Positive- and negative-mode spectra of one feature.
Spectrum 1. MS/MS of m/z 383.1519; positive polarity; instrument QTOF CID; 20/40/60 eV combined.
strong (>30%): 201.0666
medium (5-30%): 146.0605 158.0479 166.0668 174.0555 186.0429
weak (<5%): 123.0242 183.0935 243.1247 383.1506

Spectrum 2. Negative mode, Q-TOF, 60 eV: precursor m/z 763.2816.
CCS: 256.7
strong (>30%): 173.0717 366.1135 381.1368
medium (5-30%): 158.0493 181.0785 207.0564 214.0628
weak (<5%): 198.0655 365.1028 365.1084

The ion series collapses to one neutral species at 382.1446 from 383.1519 as [M+H]+; 382.1444 from 763.2816 as [2M-H]-.
- What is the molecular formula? C20H19FN4O3
- Main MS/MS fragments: from the [M+H]+ precursor, 186.0429 C10H6N2O2+; 174.0555 C10H8NO2+; 166.0668 C9H9FNO+; 158.0479 C9H6N2O+; 146.0605 C9H8NO+
- Any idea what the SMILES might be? COc1ccc(-c2n[nH]cc2C(=O)NCCNC(=O)c2ccc(F)cc2)cc1
- Which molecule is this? 4-fluoro-N-(2-{[3-(4-methoxyphenyl)-1H-pyrazol-4-yl]formamido}ethyl)benzamide
